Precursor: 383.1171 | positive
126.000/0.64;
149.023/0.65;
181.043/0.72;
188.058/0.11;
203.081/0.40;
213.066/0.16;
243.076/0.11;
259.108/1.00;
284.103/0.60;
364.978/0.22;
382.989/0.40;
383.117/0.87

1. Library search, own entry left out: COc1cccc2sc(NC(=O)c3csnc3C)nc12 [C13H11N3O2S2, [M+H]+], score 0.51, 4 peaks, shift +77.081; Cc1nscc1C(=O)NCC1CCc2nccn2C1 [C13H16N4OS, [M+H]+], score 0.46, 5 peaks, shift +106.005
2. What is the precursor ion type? [M+H]+
3. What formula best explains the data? C19H18N4O3S
4. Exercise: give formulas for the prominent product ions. 284.103 C15H14N3O3+; 213.066 C12H9N2O2+; 203.081 C11H11N2O2+; 181.043 C8H9N2OS+; 126.000 C5H4NOS+
5. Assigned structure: COc1ccccc1-c1ccc(=O)n(C2CN(C(=O)c3scnc3C)C2)n1
6. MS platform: Orbitrap ID-X
7. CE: stepped or merged NCE 20/30/60
